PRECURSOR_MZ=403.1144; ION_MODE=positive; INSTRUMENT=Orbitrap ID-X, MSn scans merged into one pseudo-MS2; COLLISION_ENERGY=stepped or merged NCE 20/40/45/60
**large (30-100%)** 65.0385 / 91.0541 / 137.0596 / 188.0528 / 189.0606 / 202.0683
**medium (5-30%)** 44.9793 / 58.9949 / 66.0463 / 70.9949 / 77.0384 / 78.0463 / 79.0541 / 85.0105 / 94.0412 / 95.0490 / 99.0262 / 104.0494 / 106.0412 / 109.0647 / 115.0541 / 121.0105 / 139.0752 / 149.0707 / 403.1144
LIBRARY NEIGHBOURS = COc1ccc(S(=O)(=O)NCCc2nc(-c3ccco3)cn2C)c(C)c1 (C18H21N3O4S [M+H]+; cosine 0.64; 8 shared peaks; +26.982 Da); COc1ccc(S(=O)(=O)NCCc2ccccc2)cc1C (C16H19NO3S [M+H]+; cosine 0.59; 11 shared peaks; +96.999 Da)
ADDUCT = [M+H]+
FORMULA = C20H22N2O3S2
PRECURSOR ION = C20H23N2O3S2+
FRAGMENTS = 202.0683 C12H12NS+, 189.0606 C11H11NS+, 188.0528 C11H10NS+, 109.0647 C7H9O+, 91.0541 C7H7+, 79.0541 C6H7+, 78.0463 C6H6+, 77.0384 C6H5+
GROUPS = methoxy; sulfonamide; benzene ring; thiazole
SMILES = COc1ccc(S(=O)(=O)NCCc2sc(-c3ccccc3)nc2C)cc1C
